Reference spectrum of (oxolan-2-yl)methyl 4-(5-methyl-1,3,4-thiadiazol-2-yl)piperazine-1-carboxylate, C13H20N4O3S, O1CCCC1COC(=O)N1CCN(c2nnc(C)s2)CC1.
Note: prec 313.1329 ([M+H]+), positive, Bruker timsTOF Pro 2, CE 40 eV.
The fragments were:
99.002; 15
115.033; 7
142.045; 51
168.060; 30
169.056; 22
185.087; 77
211.066; 100
229.077; 9
Ion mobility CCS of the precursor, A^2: 162.1
